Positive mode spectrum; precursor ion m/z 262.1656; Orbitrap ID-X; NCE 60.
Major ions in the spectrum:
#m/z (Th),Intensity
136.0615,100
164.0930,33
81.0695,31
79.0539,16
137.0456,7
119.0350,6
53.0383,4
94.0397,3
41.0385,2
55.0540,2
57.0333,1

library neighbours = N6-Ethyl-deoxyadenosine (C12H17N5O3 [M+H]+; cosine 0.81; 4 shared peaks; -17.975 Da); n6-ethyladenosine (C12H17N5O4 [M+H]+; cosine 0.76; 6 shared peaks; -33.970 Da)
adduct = [M+H]+
candidate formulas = C13H27NS2 (-0.6 ppm), C13H19N5O (-2.4 ppm), C8H19F4N5 (+2.5 ppm), C12H23NO5 (+2.7 ppm)
formula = C13H19N5O
fragments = 164.0930 C7H10N5+, 136.0615 C5H6N5+, 81.0695 C6H9+
diagnostic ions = 136.0615 = protonated adenine
smiles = CCn1cnc2c(NC3CCC(O)CC3)ncnc21
